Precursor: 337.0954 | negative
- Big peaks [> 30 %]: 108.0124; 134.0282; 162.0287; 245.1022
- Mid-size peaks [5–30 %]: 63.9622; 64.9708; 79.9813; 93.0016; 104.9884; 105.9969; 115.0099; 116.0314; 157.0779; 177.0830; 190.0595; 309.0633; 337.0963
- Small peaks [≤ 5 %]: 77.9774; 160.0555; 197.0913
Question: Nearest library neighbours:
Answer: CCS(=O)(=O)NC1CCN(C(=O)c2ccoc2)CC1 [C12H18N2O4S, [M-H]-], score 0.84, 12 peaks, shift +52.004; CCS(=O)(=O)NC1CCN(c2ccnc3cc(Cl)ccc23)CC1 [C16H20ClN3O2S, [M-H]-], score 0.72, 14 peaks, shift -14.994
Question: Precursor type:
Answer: [M-H]-
Question: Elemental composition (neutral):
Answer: C12H17F3N4O2S
Question: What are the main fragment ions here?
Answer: 245.1022 C10H12F3N4-, 162.0287 C5H3F3N3-, 134.0282 C4H8NO2S-
Question: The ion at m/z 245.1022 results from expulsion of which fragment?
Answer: C2H4O2S
Question: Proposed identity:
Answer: N-{1-[6-(trifluoromethyl)pyridazin-3-yl]piperidin-4-yl}ethane-1-sulfonamide
Question: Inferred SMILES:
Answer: CCS(=O)(=O)NC1CCN(c2ccc(C(F)(F)F)nn2)CC1
Question: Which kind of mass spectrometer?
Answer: Bruker timsTOF Pro 2
Question: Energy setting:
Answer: 40 eV
Question: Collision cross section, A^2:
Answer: 175.3
